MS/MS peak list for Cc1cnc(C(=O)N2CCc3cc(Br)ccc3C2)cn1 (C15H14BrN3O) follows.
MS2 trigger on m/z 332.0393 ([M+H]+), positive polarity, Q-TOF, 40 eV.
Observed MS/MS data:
66.0351 47 C4H4N+
93.0455 999 C5H5N2+
116.0626 276 C9H8+
121.0405 141 C6H5N2O+
150.0659 20 C7H8N3O+
209.9927 38 C9H9BrN+
CCS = 168.0
